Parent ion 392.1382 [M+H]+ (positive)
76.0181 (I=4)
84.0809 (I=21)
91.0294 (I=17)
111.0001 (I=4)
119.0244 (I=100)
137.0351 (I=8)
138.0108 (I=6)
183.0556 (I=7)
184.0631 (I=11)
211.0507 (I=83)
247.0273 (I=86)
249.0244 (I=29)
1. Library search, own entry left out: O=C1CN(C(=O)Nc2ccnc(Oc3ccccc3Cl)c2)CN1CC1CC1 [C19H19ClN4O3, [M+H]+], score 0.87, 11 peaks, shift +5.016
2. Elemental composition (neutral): C19H22ClN3O4
3. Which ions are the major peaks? 247.0273 C12H8ClN2O2+; 211.0507 C12H7N2O2+; 183.0556 C11H7N2O+; 137.0351 C6H5N2O2+; 119.0244 C6H3N2O+; 111.0001 C6H4Cl+; 91.0294 C5H3N2+; 84.0809 C5H10N+
4. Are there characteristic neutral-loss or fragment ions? 84.0809 = tetrahydropyridinium (piperidine type)
5. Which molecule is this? N-[2-(2-chlorophenoxy)pyridin-4-yl]-3-(2-hydroxyethoxy)piperidine-1-carboxamide
6. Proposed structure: O=C(Nc1ccnc(Oc2ccccc2Cl)c1)N1CCCC(OCCO)C1
7. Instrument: Bruker timsTOF Pro 2
8. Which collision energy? 60 eV
9. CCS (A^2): 190.2
